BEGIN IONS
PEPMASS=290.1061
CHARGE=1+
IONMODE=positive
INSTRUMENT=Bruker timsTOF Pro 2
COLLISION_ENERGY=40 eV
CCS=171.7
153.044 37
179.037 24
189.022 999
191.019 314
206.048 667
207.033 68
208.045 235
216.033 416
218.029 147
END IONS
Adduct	[M+H]+
Formula	C15H16ClN3O
Smiles	Clc1ccc(-c2ccc(NC(=O)C(C)(C)C)nc2)nc1
